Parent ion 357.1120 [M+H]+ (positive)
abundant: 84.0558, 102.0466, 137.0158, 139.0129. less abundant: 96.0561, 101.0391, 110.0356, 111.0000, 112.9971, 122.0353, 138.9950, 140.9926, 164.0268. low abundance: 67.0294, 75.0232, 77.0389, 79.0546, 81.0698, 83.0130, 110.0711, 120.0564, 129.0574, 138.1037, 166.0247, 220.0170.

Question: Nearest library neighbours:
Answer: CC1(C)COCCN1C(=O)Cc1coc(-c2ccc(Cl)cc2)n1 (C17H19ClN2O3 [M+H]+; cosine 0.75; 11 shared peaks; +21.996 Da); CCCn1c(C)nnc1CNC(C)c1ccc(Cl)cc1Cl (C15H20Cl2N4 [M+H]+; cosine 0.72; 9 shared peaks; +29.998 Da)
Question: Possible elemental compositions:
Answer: C18H17ClN4O2 (+2.0 ppm), C9H20ClF3N4O5 (-7.6 ppm), C18H22F2OS2 (-9.2 ppm), C12H21ClF4O5 (+9.4 ppm); 110 CHNOPSFCl formulas within 10 ppm
Question: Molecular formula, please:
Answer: C18H17ClN4O2
Question: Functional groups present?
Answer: amide, benzene ring, pyrazole, aryl chloride
Question: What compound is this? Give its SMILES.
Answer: O=C(Cc1coc(-c2ccc(Cl)cc2)n1)Nc1ccnn1CC1CC1
Question: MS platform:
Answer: Bruker timsTOF Pro 2
Question: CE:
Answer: 60 eV
Question: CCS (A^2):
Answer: 182.7
